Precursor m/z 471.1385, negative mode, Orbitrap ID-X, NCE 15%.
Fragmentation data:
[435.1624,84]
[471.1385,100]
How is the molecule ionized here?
[M+Cl]-
Formula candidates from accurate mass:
C18H35ClF2O3S2 (+1.6 ppm), C22H24N6O2S (+2.2 ppm), C20H26FN4O4P (+3.5 ppm), C24H22F2N4O2 (-4.5 ppm); 101 CHNOPSFCl formulas within 5 ppm
Predicted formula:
C22H24N6O2S
Precursor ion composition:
C22H24ClN6O2S-
Annotate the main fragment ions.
435.1624 C22H23N6O2S-
Neutral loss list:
ClH (hydrogen chloride) to 435.1624
Connectivity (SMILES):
CC1CCCN(c2nn3c(C(=O)NCCc4c[nH]c5ccccc45)cc(=O)nc3s2)C1
